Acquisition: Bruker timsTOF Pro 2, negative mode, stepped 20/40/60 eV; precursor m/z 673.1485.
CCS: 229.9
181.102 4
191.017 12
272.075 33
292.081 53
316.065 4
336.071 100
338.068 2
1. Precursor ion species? [2M-H]-
2. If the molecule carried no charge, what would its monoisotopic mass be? 337.0784
3. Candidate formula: C16H16FNO4S
4. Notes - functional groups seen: carboxylic acid; sulfonamide; benzene ring; piperidine; aryl fluoride
5. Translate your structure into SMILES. O=C(O)C1CCCN(S(=O)(=O)c2ccc3ccccc3c2F)C1
